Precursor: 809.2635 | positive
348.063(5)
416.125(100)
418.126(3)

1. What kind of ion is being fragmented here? [2M+Na]+
2. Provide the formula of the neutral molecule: C18H23N3O5S
3. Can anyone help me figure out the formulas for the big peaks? 416.125 C18H23N3NaO5S+
4. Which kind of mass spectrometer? Bruker timsTOF Pro 2
5. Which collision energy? 60 eV
6. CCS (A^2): 289.5
